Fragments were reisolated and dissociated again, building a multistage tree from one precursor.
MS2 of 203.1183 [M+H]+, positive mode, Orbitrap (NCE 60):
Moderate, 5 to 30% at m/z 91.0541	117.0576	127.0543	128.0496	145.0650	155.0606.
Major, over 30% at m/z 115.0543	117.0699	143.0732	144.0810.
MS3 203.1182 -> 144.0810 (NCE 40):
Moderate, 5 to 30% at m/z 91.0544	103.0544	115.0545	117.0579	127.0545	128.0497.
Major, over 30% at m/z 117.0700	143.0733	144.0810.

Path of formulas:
C12H15N2O+ -(C2H5NO)-> C10H10N+
1. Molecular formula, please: C12H14N2O
2. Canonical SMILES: CC(=O)NCCc1c[nH]c2ccccc12
3. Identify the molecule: N-Acetyltryptamine
4. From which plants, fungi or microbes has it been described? Streptomyces xanthophaeus, Streptomyces djakartensis
